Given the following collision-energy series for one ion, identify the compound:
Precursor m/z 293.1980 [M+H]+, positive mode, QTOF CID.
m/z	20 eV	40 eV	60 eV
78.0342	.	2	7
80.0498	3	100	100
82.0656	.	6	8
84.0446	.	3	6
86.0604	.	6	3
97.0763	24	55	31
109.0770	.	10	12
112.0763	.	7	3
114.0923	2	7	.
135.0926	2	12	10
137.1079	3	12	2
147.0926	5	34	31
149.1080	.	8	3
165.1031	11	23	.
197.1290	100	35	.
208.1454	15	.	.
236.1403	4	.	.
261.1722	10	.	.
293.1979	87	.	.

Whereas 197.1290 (C10H17N2O2+) is the most intense fragment under gentle conditions, 80.0498 (C5H6N+) prevails under harsh ones.
1. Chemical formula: C15H24N4O2
2. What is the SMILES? COC1CC(c2nc(C)c(C)[nH]2)N(CC(=O)NC2CC2)C1
